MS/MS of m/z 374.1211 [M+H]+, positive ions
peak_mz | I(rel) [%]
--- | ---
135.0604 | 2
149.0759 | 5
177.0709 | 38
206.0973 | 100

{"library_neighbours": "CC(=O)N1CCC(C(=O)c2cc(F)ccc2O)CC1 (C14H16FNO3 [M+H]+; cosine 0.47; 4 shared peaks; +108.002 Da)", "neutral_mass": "373.1148", "candidate_formulas": "C17H25Cl2N3S (-2.1 ppm), C20H20FNO3S (-2.6 ppm), C14H19F4NO6 (-2.8 ppm); 54 CHNOPSFCl formulas within 5 ppm", "formula": "C20H20FNO3S", "fragments": "206.0973 C12H13FNO+; 177.0709 C11H10FO+; 149.0759 C10H10F+", "class": "Organoheterocyclic compounds > Thienopyridines", "smiles": "CC(=O)Oc1cc2c(s1)CCN(C(C(=O)C1CC1)c1ccccc1F)C2", "name": "Prasugrel", "instrument": "Orbitrap ID-X", "collision_energy": "NCE 30%"}
